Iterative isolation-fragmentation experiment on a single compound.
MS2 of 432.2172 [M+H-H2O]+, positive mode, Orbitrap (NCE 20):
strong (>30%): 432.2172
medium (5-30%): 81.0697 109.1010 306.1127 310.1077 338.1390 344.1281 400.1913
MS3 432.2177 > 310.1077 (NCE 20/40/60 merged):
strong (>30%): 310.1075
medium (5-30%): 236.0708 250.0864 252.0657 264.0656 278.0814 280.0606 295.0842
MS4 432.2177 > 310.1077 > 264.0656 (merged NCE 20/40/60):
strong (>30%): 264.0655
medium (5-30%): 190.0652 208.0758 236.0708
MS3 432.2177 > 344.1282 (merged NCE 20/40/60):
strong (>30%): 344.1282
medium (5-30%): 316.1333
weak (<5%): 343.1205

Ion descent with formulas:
C27H30NO4+ -(C9H14)-> C18H16NO4+ -(C2H6O)-> C16H10NO3+
C27H30NO4+ -(C5H12O)-> C22H18NO3+
FORMULA: C27H31NO5
CLASS: Phenylquinolines
SMILES: COc1ccc(C2(O)c3c(ccc4c3OC(C)(CCC=C(C)C)C=C4)NC(=O)C2OC)cc1
